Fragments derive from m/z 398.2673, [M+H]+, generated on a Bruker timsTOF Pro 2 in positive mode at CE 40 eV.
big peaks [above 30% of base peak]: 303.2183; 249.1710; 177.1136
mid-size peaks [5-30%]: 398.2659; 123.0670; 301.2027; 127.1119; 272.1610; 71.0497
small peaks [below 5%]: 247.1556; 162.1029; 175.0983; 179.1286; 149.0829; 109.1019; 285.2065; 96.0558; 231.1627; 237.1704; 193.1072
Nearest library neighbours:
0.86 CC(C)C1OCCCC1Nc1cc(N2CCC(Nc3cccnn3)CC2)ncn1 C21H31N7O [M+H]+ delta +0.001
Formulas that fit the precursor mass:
C18H32FN7O2 (-0.3 ppm), C18H40NO6P (+1.8 ppm), C21H31N7O (+2.6 ppm); 36 CHNOPSFCl formulas within 10 ppm
Which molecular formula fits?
C21H31N7O
Report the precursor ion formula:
C21H32N7O+
Label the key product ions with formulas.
303.2183 C17H27N4O+, 301.2027 C17H25N4O+, 249.1710 C13H21N4O+, 177.1136 C9H13N4+, 123.0670 C5H7N4+
Structural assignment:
CC(C)C1OCCCC1Nc1ccnc(N2CCC(Nc3cccnn3)CC2)n1
